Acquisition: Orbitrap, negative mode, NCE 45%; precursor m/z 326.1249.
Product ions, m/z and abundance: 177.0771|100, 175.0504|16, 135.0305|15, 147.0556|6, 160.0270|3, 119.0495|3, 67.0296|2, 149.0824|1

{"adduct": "[M-H]-", "neutral_mass": "327.1331", "precursor_ion": "C16H16N5O3-", "formula": "C16H17N5O3", "rdbe": "11", "groups": "amide; methoxy; benzene ring; pyrazole", "smiles": "COc1cccc(-c2nnc(NC(=O)c3ccnn3C(C)C)o2)c1"}
